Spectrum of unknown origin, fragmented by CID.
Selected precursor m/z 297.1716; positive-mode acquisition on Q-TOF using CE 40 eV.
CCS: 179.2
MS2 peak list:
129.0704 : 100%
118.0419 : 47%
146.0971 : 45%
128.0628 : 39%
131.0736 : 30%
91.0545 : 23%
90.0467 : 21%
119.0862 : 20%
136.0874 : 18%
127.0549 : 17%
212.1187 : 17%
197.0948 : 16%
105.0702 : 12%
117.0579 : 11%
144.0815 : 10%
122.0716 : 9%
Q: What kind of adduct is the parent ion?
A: [M+H]+
Q: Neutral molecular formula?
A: C17H20N4O
Q: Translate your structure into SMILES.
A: Cc1ccnc(N(C)Cc2ccc(C(=O)NC3CC3)cc2)n1
